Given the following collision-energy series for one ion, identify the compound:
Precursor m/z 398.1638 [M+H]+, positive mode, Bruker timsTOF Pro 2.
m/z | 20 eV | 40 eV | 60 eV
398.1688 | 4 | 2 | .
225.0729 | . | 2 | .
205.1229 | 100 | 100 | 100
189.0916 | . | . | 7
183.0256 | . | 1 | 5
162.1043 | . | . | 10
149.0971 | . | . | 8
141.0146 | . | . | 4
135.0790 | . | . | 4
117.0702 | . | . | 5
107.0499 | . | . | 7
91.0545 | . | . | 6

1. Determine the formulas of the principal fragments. 205.1229 C13H17O2+
2. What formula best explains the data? C19H27NO6S
3. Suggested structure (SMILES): c1(C(=O)OCC(=O)NC2CCS(=O)(=O)C2)cc(C(C)C)cc(C(C)C)c1O
